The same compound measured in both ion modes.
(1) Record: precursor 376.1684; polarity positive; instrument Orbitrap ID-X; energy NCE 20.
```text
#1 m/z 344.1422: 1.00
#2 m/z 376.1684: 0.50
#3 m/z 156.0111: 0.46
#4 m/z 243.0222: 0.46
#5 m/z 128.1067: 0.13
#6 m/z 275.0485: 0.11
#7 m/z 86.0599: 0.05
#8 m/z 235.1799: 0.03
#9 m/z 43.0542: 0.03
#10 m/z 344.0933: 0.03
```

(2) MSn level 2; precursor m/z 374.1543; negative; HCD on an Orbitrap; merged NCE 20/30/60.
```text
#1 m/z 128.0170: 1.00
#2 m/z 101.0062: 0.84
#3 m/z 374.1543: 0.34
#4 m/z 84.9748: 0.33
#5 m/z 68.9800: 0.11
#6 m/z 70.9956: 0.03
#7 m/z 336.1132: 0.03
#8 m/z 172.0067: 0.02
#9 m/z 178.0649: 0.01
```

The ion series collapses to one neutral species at 375.1611 from 376.1684 as [M+H]+; 375.1616 from 374.1543 as [M-H]-.
Question: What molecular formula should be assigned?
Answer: C19H25N3O3S
Question: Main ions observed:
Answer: from the [M-H]- precursor, 128.0170 C5H6NOS-, 68.9800 C3HS-
Question: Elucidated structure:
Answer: CCCN(CCC)C(=O)c1ccc(NC(=O)c2scnc2COC)cc1
